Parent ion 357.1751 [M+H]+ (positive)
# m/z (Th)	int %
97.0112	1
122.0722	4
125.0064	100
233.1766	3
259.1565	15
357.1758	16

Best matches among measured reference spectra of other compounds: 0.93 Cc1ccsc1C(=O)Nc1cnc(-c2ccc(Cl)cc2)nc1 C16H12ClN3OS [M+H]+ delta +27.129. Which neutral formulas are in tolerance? C16H31ClFO3P (-1.4 ppm), C19H24N4OS (+2.1 ppm), C9H25FN10S2 (-3.1 ppm), C10H24N6O8 (+6.4 ppm); 59 CHNOPSFCl formulas within 10 ppm. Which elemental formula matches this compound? C19H24N4OS. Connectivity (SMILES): c1(C)ccc(C(=O)N2CCC3(CC2)CCN(c2ccc(C)nn2)C3)s1. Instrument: Bruker timsTOF Pro 2. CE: 40 eV. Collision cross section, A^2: 184.1.
